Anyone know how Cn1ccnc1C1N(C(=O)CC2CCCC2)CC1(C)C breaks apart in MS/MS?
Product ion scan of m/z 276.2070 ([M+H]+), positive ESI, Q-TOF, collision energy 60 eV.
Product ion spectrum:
| m/z | rel. int. |
|---|---|
| 137.108 | 100 |
| 122.084 | 27 |
| 107.061 | 25 |
| 121.076 | 18 |
| 83.061 | 15 |
| 95.061 | 12 |
| 96.069 | 9 |
| 94.065 | 8 |
| 133.077 | 8 |
| 83.086 | 6 |
| 81.045 | 6 |
| 109.076 | 6 |
| 134.083 | 5 |
| 81.057 | 5 |
| 108.081 | 4 |
CCS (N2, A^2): 168.4
